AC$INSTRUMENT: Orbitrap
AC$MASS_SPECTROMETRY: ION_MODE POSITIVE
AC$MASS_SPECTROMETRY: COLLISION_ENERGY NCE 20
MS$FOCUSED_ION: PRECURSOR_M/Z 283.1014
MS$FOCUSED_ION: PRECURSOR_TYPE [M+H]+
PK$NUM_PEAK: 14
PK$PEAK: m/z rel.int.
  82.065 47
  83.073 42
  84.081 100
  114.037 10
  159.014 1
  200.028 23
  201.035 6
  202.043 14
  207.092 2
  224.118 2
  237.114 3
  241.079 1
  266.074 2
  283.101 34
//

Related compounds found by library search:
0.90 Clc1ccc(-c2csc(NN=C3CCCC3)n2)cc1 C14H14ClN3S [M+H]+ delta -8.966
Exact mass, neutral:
282.0939
Formula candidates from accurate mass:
C15H14N4S (+0.7 ppm), C7H15F5N4S (+1.3 ppm), C10H18O9 (-3.4 ppm), C13H21Cl2FO (-4.3 ppm); 16 CHNOPSFCl formulas within 5 ppm
Formula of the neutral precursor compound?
C15H14N4S
Exercise: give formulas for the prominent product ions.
202.043 C10H8N3S+; 201.035 C10H7N3S+; 200.028 C10H6N3S+; 84.081 C5H10N+; 83.073 C5H9N+; 82.065 C5H8N+
Deduced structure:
N#Cc1ccc(-c2csc(NN=C3CCCC3)n2)cc1
Structure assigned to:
Remodelin
